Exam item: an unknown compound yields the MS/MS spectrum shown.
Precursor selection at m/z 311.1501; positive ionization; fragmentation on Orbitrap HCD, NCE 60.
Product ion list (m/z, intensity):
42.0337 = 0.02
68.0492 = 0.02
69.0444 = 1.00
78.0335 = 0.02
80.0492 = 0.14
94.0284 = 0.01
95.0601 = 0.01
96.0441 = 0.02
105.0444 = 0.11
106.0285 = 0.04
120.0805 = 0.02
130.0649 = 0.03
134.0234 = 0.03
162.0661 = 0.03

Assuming [M+H]+, what neutral mass results? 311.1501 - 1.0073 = 310.1428 Da.
Even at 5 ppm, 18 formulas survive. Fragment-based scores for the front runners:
C17H18N4O2 -0.5 ppm, 100%
C12H19ClN8 +2.3 ppm, 95%
C14H19FN4O3 -4.2 ppm, 100%
C10H15FN10O +4.5 ppm, 98%
Equal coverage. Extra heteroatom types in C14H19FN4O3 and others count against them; C17H18N4O2 stands (-0.5 ppm, RDBE 11).
Main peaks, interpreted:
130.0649 C9H8N+, loss of C8H11N3O2
106.0285 C6H4NO+, loss of C11H15N3O
105.0444 C6H5N2+, loss of C11H14N2O2
80.0492 C5H6N+, loss of C12H13N3O2
69.0444 C3H5N2+, loss of C14H14N2O2
Compound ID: N-(2-ethylphenyl)-1-[(5-methyl-1,2,4-oxadiazol-3-yl)methyl]-1H-pyrrole-2-carboxamide; molecular formula C17H18N4O2; SMILES c1ccc(C(=O)Nc2ccccc2CC)n1Cc1noc(C)n1
